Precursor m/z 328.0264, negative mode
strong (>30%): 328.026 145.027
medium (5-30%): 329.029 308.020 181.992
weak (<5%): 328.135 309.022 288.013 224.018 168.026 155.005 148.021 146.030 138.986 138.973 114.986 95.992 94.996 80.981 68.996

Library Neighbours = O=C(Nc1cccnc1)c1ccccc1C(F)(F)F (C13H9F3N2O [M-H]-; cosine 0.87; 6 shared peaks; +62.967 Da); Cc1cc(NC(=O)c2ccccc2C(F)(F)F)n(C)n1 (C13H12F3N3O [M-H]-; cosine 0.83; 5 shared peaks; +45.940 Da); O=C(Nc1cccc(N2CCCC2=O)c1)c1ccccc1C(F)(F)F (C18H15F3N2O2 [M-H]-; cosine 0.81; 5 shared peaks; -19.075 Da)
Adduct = [M-H]-
Neutral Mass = 329.0333
Formula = C14H10F3NO3S
Neutral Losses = FH (hydrogen fluoride) to 308.020
Smiles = COC(=O)c1csc(NC(=O)c2ccccc2C(F)(F)F)c1
Instrument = Bruker timsTOF Pro 2
Collision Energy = stepped 20/40/60 eV
Ccs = 169.9
